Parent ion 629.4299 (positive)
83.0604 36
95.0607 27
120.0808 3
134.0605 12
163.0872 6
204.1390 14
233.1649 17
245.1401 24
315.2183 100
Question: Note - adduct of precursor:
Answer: [2M+H]+
Question: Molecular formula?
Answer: C18H26N4O
Question: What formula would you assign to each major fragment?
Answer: 315.2183 C18H27N4O+, 245.1401 C13H17N4O+, 233.1649 C14H21N2O+, 95.0607 C5H7N2+, 83.0604 C4H7N2+
Question: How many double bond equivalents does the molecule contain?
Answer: 8
Question: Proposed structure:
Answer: Cn1cc(CNC(=O)c2cccc(NC(C)C(C)C)c2C)cn1
Question: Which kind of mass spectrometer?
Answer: Bruker timsTOF Pro 2
Question: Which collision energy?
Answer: 20/40/60 eV combined
Question: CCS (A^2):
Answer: 263.6
